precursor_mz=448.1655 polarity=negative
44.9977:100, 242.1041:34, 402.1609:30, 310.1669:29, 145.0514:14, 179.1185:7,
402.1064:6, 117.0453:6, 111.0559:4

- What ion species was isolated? [M+HCOO]-
- What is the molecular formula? C19H25N5O3S
- Main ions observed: 402.1609 C19H24N5O3S-; 310.1669 C17H20N5O-; 242.1041 C12H12N5O-; 145.0514 C7H5N4-
- Structure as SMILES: CC(C(=O)N1CCS(=O)(=O)C2(CCCCC2)C1)n1nnc(-c2ccccc2)n1
- Which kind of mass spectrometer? Orbitrap ID-X
- Collision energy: stepped or merged NCE 15/20/60
